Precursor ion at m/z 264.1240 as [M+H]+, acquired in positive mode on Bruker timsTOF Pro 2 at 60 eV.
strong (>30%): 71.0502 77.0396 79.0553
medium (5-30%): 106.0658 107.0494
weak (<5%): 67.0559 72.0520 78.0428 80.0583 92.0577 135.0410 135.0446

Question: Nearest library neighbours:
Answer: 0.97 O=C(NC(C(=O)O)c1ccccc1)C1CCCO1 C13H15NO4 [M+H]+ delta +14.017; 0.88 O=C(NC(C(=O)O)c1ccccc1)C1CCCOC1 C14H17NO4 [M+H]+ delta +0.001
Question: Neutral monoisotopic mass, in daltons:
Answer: 263.1158
Question: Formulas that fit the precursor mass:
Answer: C14H17NO4 (+3.7 ppm), C12H22FNS2 (-4.0 ppm), C8H18N5O3P (+7.6 ppm), C7H14FN7O3 (+9.5 ppm); 15 CHNOPSFCl formulas within 10 ppm
Question: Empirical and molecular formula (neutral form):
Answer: C14H17NO4
Question: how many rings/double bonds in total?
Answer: 7
Question: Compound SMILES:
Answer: O=C(CC1CCCO1)NC(C(=O)O)c1ccccc1
